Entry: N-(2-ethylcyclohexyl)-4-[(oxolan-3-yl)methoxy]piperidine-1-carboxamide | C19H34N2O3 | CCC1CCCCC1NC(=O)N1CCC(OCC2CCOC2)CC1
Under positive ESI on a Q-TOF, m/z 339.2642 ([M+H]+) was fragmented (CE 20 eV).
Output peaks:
"339.2648","1.00" [C19H35N2O3+]
"186.1493","0.97" [C10H20NO2+]
"84.0818","0.19" [C5H10N+]
"229.1555","0.10" [C11H21N2O3+]
"212.1288","0.07" [C11H18NO3+]
"110.0608","0.07" [C6H8NO+]
"83.0505","0.04" [C5H7O+]
"237.1969","0.04" [C14H25N2O+]
CCS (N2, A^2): 180.2
